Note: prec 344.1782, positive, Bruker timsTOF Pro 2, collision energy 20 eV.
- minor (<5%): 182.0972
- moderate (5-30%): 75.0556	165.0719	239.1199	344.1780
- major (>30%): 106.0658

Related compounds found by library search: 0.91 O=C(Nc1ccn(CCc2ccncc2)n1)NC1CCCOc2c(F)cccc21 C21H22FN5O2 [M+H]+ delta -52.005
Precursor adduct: [M+H]+
Which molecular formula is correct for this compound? C19H22FN3O2
Proposed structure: c1ccc(F)c2c1C(NC(=O)N(C)CCc1ccncc1)CCCO2
